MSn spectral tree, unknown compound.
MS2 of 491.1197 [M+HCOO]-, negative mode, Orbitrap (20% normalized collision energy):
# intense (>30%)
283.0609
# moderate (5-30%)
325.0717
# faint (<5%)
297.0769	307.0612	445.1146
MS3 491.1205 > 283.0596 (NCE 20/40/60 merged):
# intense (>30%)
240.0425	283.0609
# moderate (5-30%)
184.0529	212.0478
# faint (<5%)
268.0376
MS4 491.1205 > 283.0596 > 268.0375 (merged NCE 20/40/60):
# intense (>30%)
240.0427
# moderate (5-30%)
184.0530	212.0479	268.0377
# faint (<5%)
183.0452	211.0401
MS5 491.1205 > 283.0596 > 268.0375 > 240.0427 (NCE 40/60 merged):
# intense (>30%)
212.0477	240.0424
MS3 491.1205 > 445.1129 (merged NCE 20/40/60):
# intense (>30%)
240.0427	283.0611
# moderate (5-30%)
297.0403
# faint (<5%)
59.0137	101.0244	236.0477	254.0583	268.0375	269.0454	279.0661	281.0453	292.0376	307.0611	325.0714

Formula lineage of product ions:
C23H23O12- -(C7H12O7)-> C16H11O5- -(CH3)-> C15H8O5- -(CO)-> C14H8O4-
C23H23O12- -(CH2O2)-> C22H21O10-
FORMULA	C22H22O10
SMILES	C1(Oc2cc(OC)cc3c2C(=O)c2c(O)cc(C)cc2C3=O)OC(CO)C(O)C(O)C1O
NAME	Rheochrysin
